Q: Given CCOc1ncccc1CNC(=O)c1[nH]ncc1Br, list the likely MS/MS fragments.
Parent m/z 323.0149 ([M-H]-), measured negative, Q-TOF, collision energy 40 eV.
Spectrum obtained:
> 30 %: [144.9402 [C3H2BrN2-]; 117.9288; 78.9185 [Br-]]
≤ 5 %: [65.0165 [C3HN2-]]
